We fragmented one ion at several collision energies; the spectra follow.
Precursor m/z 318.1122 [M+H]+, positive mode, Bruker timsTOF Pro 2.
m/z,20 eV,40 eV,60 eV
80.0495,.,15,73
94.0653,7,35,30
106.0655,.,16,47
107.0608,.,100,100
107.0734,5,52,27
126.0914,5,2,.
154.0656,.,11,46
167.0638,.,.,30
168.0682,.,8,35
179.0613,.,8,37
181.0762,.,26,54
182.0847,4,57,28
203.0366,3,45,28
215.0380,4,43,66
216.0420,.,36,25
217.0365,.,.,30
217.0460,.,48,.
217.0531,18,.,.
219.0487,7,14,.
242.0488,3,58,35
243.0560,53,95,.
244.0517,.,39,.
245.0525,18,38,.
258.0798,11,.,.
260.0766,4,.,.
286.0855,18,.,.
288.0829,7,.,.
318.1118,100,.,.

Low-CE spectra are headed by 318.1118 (C15H17ClN5O+); high-CE spectra are headed by 107.0608 (C6H7N2+).
{"fragments": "286.0855 C14H13ClN5+; 242.0488 C13H9ClN3+; 217.0531 C12H10ClN2+; 215.0380 C12H8ClN2+; 203.0366 C11H8ClN2+; 182.0847 C12H10N2+; 181.0762 C12H9N2+; 179.0613 C12H7N2+", "formula": "C15H16ClN5O", "smiles": "COC1CN(c2cccc(Cl)c2C#N)CC1c1cn(C)nn1"}
